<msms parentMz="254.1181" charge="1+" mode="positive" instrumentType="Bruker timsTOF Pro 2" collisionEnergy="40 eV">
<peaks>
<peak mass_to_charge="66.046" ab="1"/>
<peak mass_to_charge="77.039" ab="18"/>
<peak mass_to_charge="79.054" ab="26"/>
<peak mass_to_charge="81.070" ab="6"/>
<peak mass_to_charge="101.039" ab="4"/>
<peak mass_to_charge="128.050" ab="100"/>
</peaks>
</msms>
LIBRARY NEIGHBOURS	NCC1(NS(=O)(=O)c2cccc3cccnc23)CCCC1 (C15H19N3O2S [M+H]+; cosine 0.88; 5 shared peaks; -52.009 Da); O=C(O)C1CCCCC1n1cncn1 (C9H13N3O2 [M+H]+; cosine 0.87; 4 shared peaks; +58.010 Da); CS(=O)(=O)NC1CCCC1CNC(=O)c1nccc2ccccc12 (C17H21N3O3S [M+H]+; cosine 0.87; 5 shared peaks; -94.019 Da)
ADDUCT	[M+H]+
FORMULA	C16H15NO2
FRAGMENTS	128.050 C9H6N+, 79.054 C6H7+, 77.039 C6H5+
SMILES	O=C(OC1(C2CC2)CC1)c1nccc2ccccc12
